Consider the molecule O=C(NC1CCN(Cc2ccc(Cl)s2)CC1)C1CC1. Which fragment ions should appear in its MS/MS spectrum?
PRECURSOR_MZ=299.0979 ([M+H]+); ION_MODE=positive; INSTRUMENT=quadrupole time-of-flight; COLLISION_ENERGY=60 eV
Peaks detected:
68.9797  3 / 78.9405  9 / 86.9999  16 / 94.9953  9 C5H3S+ / 96.0030  6 C5H4S+
130.9721  100 C5H4ClS+
Collision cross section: 167.5
